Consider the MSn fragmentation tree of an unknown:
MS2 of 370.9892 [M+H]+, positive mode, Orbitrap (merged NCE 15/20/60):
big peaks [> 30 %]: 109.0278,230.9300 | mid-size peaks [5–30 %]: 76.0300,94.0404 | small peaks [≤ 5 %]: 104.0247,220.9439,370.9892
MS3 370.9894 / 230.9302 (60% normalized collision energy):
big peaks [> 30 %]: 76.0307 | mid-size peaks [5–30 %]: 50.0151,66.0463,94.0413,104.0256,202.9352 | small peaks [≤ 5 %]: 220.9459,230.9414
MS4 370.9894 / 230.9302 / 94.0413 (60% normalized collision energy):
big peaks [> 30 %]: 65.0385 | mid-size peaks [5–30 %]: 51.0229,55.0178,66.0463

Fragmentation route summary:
C13H12IN2O3+, minus C6H8N2O2 gives C7H4IO+
Q: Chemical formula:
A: C13H11IN2O3
Q: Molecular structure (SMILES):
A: Cc1occc1C(=O)NNC(=O)c1ccccc1I
